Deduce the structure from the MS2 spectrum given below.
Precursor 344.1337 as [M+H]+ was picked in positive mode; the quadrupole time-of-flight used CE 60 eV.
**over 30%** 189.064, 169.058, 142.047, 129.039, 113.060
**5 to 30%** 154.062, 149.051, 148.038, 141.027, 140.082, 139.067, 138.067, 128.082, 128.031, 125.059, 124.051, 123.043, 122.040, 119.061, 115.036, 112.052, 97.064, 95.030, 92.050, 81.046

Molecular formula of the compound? C14H16F3N5O2
Top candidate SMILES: COc1cc(NC(=O)Cn2nc(C(F)(F)F)c3c2CCC3)nn1C
